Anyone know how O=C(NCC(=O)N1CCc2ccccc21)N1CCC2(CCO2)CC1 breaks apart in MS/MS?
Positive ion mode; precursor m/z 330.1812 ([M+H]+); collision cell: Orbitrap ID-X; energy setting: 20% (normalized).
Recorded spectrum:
[128.1069,6] [C7H14NO+]; [136.0757,2] [C8H10NO+]; [154.0862,19] [C8H12NO2+]; [181.0972,8] [C9H13N2O2+]; [183.1129,17] [C9H15N2O2+]; [203.0815,12] [C11H11N2O2+]; [211.1078,100] [C10H15N2O3+]
